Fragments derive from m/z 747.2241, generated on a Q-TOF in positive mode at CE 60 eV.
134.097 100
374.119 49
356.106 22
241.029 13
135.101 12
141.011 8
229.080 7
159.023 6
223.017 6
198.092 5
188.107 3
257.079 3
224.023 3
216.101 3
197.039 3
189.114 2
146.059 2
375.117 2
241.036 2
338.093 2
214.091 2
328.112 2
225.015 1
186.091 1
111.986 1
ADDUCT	[2M+H]+
NEUTRAL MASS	373.1096
FORMULA	C18H19N3O4S
SMILES	N(Cc1nc(C(=O)O)cs1)C(=O)C1CC(=O)N(c2cccc(C)c2C)C1
